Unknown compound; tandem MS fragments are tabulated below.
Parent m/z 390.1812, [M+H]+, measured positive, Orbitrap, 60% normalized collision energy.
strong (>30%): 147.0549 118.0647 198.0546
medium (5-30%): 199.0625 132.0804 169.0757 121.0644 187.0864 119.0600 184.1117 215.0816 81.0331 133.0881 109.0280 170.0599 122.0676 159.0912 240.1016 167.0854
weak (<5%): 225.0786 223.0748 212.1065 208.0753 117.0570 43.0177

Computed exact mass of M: 389.1739
Which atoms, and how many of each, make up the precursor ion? C23H24N3O3+
List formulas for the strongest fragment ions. 198.0546 C12H8NO2+; 147.0549 C8H7N2O+; 118.0647 C8H8N+
Q: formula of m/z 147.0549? C8H7N2O+
Determine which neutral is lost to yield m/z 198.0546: C11H16N2O
What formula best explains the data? C23H23N3O3
Total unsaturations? 14
Which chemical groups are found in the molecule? amide, aniline nitrogen, benzene ring, furan
Annotation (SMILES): CC(=O)Nc1ccc(NC(=O)c2ccoc2CN2c3ccccc3CC2C)cc1
